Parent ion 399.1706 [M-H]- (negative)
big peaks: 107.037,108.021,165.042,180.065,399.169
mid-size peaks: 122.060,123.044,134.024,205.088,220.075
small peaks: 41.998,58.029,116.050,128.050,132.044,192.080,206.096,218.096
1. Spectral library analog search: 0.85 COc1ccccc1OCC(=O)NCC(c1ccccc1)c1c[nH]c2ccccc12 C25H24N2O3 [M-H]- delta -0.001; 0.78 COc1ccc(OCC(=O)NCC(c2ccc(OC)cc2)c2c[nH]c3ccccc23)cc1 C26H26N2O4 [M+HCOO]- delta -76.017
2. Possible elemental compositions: C15H30F2N4O2S2 (+0.1 ppm), C22H28ClF3O (-0.5 ppm), C11H26F5N6O2P (+0.9 ppm), C25H24N2O3 (-2.0 ppm), C16H32O9S (+2.9 ppm); 55 CHNOPSFCl formulas within 5 ppm
3. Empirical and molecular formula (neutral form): C25H24N2O3
4. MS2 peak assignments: 180.065 C9H10NO3-, 165.042 C8H7NO3-, 108.021 C6H4O2-
5. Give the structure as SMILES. COc1ccc(OCC(=O)NCC(c2ccccc2)c2c[nH]c3ccccc23)cc1
6. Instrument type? Orbitrap ID-X
7. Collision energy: stepped or merged NCE 20/30/60
